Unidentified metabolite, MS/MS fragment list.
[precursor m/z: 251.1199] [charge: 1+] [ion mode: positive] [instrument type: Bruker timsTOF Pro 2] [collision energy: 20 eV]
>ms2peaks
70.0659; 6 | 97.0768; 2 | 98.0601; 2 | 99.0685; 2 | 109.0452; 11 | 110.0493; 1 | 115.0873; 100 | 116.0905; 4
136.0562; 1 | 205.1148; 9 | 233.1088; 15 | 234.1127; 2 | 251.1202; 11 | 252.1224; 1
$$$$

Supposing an [M+H]+ ion, M works out to 251.1199 - 1.0073 = 250.1126 Da.
At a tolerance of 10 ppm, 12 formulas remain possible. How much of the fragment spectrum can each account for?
C10H16F2N2O3 -1.1 ppm, 78%
C13H15FN2O2 +3.5 ppm, 96%
C13H18N2OS -5.4 ppm, 72%
C16H14N2O +8.0 ppm, 81%
C6H12F2N8O +9.6 ppm, 89%
Second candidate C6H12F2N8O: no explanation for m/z 205.1148. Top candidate C13H15FN2O2: C12H14FN2+.
Best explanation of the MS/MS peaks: C13H15FN2O2 (+3.5 ppm, RDBE 7).
Fragment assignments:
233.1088 C13H14FN2O+, loss of water (H2O)
205.1148 C12H14FN2+, loss of CH2O2
115.0873 C5H11N2O+, loss of C8H5FO
109.0452 C7H6F+, loss of C6H10N2O2; fluorobenzyl
70.0659 C4H8N+, loss of C9H8FNO2
Rough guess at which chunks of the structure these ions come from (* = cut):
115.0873 *NC1CCCNC1=O
109.0452 *Cc1cccc(F)c1
Pretty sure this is O=C(Cc1cccc(F)c1)NC1CCCNC1=O - formula checks out as C13H15FN2O2.
